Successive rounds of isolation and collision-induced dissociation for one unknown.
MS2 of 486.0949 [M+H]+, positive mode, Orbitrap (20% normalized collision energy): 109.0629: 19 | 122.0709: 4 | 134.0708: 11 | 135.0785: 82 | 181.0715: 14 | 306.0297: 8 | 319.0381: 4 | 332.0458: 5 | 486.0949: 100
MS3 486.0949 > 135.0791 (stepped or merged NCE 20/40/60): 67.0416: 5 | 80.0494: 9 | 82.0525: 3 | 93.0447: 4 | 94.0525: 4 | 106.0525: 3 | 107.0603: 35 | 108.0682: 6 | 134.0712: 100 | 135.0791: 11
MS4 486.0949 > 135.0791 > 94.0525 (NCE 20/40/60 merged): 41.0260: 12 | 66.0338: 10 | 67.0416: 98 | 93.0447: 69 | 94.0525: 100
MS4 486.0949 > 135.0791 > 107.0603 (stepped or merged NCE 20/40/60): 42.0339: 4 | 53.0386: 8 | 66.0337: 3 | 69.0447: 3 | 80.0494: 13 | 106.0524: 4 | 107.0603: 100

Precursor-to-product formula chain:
C20H18Cl2N9O2+ -(C13H9Cl2N6O2)-> C7H9N3+ -(C2H3N)-> C5H6N2+
C20H18Cl2N9O2+ -(C13H9Cl2N6O2)-> C7H9N3+ -(CH2N)-> C6H7N2+
- Best-fit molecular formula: C20H17Cl2N9O2
- Any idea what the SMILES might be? Nc1nc(NCCNc2ncc(-n3ccnc3)c(-c3ccc(Cl)cc3Cl)n2)ccc1[N+](=O)[O-]
